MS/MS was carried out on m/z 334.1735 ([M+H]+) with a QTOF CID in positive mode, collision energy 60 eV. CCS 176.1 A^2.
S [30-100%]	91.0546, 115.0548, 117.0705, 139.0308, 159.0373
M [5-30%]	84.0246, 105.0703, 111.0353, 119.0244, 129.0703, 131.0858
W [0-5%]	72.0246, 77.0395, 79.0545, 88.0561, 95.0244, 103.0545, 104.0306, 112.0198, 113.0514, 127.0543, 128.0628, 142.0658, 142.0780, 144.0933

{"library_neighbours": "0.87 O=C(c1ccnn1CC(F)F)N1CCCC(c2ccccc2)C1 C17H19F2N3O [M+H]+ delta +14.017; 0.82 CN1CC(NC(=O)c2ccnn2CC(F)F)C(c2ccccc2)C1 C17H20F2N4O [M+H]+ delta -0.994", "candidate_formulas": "C9H24FN5O7 (+0.7 ppm), C16H26F2NO2P (-2.1 ppm), C18H21F2N3O (+2.9 ppm); 33 CHNOPSFCl formulas within 10 ppm", "formula": "C18H21F2N3O", "precursor_ion": "C18H22F2N3O+", "fragments": "159.0373 C6H5F2N2O+; 139.0308 C6H4FN2O+; 131.0858 C10H11+; 129.0703 C10H9+; 119.0244 C6H3N2O+; 111.0353 C5H4FN2+; 105.0703 C8H9+; 91.0546 C7H7+", "diagnostic_ions": "91.0546 = benzyl/tropylium", "groups": "amide; benzene ring; pyrrolidine; pyrazole", "smiles": "CC1CC(c2ccccc2)C(C)N1C(=O)c1ccnn1CC(F)F", "name": "1-(2,2-difluoroethyl)-5-(2,5-dimethyl-3-phenylpyrrolidine-1-carbonyl)-1H-pyrazole"}
